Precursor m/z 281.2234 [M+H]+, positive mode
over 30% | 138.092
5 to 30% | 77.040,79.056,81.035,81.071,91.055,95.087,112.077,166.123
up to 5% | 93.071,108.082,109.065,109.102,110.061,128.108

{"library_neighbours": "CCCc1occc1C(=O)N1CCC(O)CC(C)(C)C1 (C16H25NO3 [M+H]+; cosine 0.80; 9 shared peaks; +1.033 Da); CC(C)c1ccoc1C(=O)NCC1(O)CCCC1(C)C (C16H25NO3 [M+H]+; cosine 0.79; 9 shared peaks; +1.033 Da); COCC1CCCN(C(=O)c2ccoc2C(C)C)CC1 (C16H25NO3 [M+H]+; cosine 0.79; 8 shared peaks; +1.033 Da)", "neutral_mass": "280.2151", "candidate_formulas": "C13H29FN2O3 (-0.3 ppm), C9H28N8S (+1.3 ppm), C16H28N2O2 (+3.7 ppm), C11H29ClN6 (+6.8 ppm), C11H26F2N6 (-9.2 ppm); 6 CHNOPSFCl formulas within 10 ppm", "formula": "C16H28N2O2", "fragments": "166.123 C10H16NO+, 138.092 C8H12NO+, 112.077 C6H10NO+, 91.055 C7H7+, 81.071 C6H9+, 81.035 C5H5O+, 79.056 C6H7+, 77.040 C6H5+", "groups": "amide; tertiary amine; morpholine", "smiles": "CC(CN1CCOCC1)NC(=O)C1(C2CCC2)CCC1", "instrument": "Bruker timsTOF Pro 2", "collision_energy": "60 eV", "ccs": "169.2"}
